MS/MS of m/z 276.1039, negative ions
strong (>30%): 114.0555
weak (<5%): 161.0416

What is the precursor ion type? [M-H]-. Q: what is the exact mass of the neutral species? 277.1114. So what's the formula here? C15H16FNO3. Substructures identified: carboxylic acid; amide; benzene ring; pyrrolidine; aryl fluoride. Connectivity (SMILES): O=C(O)C1CCCN1C(=O)CC=Cc1ccc(F)cc1. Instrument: Bruker timsTOF Pro 2. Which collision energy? stepped 20/40/60 eV. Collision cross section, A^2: 252.3.
